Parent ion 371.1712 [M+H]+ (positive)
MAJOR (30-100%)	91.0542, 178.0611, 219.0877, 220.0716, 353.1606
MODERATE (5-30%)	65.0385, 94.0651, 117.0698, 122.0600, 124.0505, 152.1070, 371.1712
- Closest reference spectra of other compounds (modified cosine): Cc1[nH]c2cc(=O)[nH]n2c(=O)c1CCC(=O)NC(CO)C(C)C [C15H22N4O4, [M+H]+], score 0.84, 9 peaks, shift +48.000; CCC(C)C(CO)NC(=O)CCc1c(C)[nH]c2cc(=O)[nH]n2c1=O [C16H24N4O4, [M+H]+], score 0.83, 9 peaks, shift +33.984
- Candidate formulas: C17H24F2N4OS (+0.1 ppm), C19H22N4O4 (-0.5 ppm), C19H30O3S2 (+0.8 ppm), C14H23ClN8O2 (+1.8 ppm), C12H19F5N8 (-3.7 ppm); 40 CHNOPSFCl formulas within 5 ppm
- Chemical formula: C19H22N4O4
- Assigned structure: Cc1[nH]c2cc(=O)[nH]n2c(=O)c1CCC(=O)NC(CO)Cc1ccccc1
- MS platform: Orbitrap ID-X, MSn scans merged into one pseudo-MS2
- Which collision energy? merged NCE 15/20/40/60
